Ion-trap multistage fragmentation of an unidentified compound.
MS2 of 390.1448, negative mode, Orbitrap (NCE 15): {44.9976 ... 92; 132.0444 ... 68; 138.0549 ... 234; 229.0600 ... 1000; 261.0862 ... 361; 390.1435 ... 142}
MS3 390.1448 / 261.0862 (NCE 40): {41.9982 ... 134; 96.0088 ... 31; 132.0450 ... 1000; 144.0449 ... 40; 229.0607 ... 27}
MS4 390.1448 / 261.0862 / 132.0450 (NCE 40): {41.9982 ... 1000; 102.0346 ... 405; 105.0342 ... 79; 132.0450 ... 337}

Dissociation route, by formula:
C22H20N3O4-, minus C9H7N gives C13H13N2O4-, minus C5H7NO3 gives C8H6NO-
ADDUCT: [M-H]-
FORMULA: C22H21N3O4
CLASS: Carboxylic acids and derivatives
SMILES: COC(=O)C(Cc1c[nH]c2ccccc12)NC(=O)CN1Cc2ccccc2C1=O
